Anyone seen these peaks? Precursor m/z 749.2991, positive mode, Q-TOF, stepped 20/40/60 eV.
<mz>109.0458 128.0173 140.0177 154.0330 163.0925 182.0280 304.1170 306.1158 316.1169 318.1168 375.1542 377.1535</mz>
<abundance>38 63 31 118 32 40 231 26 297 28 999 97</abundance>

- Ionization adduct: [2M+H]+
- Molecular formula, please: C20H23FN2O2S
- Which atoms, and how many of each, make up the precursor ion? C40H47F2N4O4S2+
- Notes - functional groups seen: amide, benzene ring, thiophene, aryl fluoride
- What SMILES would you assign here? CC(=O)NCc1ccc(C(=O)NCC2(c3ccc(F)cc3)CCCC2)s1
- Substance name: 5-(acetamidomethyl)-N-{[1-(4-fluorophenyl)cyclopentyl]methyl}thiophene-2-carboxamide
